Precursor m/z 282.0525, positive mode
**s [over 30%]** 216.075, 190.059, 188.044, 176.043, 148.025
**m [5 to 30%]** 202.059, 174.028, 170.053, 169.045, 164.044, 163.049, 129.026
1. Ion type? [M+H]+
2. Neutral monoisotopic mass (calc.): 281.0446
3. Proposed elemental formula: C9H10F3N3O2S
4. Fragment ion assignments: 216.075 C9H9F3N3+, 190.059 C7H7F3N3+, 188.044 C7H5F3N3+
5. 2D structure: O=S1(=O)CCN(c2nccc(C(F)(F)F)n2)CC1
6. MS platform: Bruker timsTOF Pro 2
7. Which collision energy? 40 eV
8. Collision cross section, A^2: 156.9
